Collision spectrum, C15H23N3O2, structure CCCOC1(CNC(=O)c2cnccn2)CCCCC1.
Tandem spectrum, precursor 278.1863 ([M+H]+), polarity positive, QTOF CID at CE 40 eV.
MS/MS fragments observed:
peak_mz,intensity
79.029,10.1
80.036,4.7
81.044,71.1
81.070,35.7
82.064,5.8
91.055,7.0
91.063,4.1
93.070,20.7
95.087,4.1
97.100,12.3
99.081,34.4
107.049,3.9
108.056,3.8
110.097,100.0
121.039,4.9
134.087,10.1
134.097,4.7
173.109,4.3
175.073,13.1
175.126,6.6
CCS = 179.8
